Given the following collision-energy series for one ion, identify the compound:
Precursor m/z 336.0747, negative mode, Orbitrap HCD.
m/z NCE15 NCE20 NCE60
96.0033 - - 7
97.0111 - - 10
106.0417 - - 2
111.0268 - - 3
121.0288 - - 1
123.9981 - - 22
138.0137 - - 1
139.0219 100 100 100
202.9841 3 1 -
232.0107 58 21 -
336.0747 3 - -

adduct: [M-H]-
fragments: 232.0107 C8H10NO3S2-, 139.0219 C7H7OS-, 123.9981 C6H4OS-
formula: C16H19NO3S2
smiles: CC(=O)c1ccc(CCNS(=O)(=O)CCc2ccccc2)s1
